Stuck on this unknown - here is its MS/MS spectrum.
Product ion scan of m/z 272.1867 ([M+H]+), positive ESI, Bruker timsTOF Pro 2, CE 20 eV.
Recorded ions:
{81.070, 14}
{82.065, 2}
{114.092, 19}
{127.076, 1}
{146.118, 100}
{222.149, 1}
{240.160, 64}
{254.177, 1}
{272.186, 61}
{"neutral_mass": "271.1784", "precursor_ion": "C14H26NO4+", "fragments": "240.160 C13H22NO3+, 146.118 C7H16NO2+, 114.092 C6H12NO+, 81.070 C6H9+", "neutral_losses": "CH4O (methanol) to 240.160", "formula": "C14H25NO4", "rdbe": "3", "groups": "amide; alcohol; methoxy; pyrrolidine", "smiles": "COCC1CC(OC)CN1C(=O)C1CCC(O)CC1"}
